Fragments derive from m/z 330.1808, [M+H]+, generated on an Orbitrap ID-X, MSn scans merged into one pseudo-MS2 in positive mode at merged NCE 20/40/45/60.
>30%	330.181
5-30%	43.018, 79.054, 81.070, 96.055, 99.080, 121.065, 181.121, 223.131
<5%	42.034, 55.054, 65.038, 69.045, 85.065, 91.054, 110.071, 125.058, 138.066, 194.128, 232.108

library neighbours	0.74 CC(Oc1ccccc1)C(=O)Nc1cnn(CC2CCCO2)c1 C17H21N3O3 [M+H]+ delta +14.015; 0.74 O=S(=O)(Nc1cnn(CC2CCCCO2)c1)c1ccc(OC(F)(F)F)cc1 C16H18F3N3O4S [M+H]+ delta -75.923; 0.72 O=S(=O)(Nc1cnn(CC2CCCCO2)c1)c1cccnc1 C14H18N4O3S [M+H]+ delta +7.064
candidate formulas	C16H25F2N3S (-0.6 ppm), C18H23N3O3 (-1.3 ppm), C10H25ClFN7O2 (-2.1 ppm), C11H29ClN5O2P (-3.7 ppm), C15H24FN3O4 (-4.7 ppm); 18 CHNOPSFCl formulas within 5 ppm
formula	C18H23N3O3
smiles	Cc1ccccc1OCC(=O)Nc1cnn(CC2CCCCO2)c1
